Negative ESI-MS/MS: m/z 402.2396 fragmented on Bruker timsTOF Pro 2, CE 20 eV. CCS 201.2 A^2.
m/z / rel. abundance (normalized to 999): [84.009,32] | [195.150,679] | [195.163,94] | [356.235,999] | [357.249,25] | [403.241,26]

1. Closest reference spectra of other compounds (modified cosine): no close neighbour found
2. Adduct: [M+HCOO]-
3. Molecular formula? C21H31N3O2
4. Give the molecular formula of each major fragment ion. 356.235 C21H30N3O2-; 195.163 C12H21NO-; 195.150 C11H19N2O-
5. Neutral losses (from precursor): CH2O2 (formic acid from the adduct) to 356.235
6. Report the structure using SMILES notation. CCC(NC(=O)N1CCN(C(C)=O)C2(CCCCC2)C1)c1ccccc1
